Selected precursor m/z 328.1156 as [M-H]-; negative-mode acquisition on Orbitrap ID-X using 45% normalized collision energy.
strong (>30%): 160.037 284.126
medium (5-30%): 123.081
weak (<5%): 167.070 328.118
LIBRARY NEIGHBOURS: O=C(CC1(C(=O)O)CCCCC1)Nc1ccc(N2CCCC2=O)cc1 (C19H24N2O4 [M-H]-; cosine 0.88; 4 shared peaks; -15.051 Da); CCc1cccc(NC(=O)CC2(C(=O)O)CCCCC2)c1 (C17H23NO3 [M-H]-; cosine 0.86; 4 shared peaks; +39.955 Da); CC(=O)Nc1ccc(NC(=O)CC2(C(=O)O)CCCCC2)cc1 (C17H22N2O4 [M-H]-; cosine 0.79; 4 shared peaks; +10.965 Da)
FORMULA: C16H18F3NO3
FRAGMENTS: 284.126 C15H17F3NO-; 160.037 C7H5F3N-; 123.081 C8H11O-
SMILES: c1cc(C(F)(F)F)ccc1NC(=O)CC1(CC(=O)O)CCCC1
